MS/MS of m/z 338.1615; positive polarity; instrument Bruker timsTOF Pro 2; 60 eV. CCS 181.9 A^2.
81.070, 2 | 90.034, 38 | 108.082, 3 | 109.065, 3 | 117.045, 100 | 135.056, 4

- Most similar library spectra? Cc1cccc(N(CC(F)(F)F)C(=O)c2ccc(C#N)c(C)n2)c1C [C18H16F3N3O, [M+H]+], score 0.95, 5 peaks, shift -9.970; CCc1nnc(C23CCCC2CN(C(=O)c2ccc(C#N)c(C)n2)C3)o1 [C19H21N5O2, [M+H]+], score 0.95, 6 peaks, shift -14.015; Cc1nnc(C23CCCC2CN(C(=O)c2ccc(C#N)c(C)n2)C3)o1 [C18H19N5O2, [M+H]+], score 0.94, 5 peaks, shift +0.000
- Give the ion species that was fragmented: [M+H]+
- Formula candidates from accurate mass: C18H19N5O2 (+1.0 ppm), C10H23F4N5OS (-5.1 ppm), C11H24FN7S2 (+7.0 ppm), C11H24N5O5P (+8.1 ppm); 38 CHNOPSFCl formulas within 10 ppm
- Determine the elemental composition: C18H19N5O2
- Molecular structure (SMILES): Cc1nnc(C23CCCC2CN(C(=O)c2cc(C)c(C#N)cn2)C3)o1
